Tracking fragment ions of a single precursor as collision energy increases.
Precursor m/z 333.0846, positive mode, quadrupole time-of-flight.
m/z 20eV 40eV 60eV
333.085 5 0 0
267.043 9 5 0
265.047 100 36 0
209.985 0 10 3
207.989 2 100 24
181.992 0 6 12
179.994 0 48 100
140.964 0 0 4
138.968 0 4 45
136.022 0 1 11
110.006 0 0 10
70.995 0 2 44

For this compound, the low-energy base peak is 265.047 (C12H13N2OS2+) and the high-energy base peak is 179.994 (C8H6NS2+).
Q: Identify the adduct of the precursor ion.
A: [M+H]+
Q: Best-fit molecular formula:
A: C15H16N4OS2
Q: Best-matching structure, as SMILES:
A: Cc1nc(-c2ccsc2)sc1C(=O)NC(C)Cn1ccnc1
